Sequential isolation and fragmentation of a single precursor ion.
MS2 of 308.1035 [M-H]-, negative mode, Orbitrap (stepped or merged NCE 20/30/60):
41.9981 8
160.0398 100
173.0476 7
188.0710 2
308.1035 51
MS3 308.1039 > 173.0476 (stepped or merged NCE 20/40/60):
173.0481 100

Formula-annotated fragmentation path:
C17H14N3O3- -(C7H7N2O)-> C10H7NO2-
1. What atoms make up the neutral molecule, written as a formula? C17H15N3O3
2. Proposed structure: Cc1ccc2c(c1)C(=O)N(C(C)C(=O)Nc1cccnc1)C2=O
